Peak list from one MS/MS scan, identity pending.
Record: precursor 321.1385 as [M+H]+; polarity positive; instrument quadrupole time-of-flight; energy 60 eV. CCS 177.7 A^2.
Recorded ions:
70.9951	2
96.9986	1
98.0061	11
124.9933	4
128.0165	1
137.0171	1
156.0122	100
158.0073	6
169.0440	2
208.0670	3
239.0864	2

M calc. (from [M+H]+): 321.1385 - 1.0073 = 320.1312 Da
Of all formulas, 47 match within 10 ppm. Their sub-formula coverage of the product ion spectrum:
C15H20N4O2S +1.6 ppm, 100%
C12H18F2N4O4 +5.0 ppm, 100%
C17H18F2N2O2 -7.5 ppm, 98%
Fragment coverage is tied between C15H20N4O2S and C12H18F2N4O4; the assignment is C15H20N4O2S (+1.6 ppm, RDBE 8).
Which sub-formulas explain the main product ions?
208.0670 C10H12N2OS+, loss of C5H9N2O
156.0122 C6H6NO2S+, loss of C9H15N3
98.0061 C4H4NS+, loss of C11H17N3O2
Each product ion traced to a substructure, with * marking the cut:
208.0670 *Cc1nc(C(=O)N2CCCC2C*)cs1
156.0122 *C(=O)c1csc(COC)n1
98.0061 *Cc1nc(*)cs1
Hence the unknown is n1cc(C)cn1CC1CCCN1C(=O)c1csc(COC)n1, corresponding to C15H20N4O2S.
